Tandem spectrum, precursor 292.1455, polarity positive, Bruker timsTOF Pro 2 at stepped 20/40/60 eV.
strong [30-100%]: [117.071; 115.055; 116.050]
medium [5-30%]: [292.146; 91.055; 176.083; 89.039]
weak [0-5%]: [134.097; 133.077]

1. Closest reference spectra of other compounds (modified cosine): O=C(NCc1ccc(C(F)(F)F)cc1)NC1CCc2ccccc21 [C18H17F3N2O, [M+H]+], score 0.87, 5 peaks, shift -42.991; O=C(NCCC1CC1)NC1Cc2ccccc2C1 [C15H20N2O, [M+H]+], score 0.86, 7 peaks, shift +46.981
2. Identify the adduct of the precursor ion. [M+H]+
3. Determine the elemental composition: C18H17N3O
4. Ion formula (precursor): C18H18N3O+
5. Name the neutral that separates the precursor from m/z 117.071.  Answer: C9H9N3O
6. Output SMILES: c1(C#N)ccc(CNC(=O)NC2Cc3ccccc3C2)cc1
7. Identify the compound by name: 1-[(4-cyanophenyl)methyl]-3-(2,3-dihydro-1H-inden-2-yl)urea
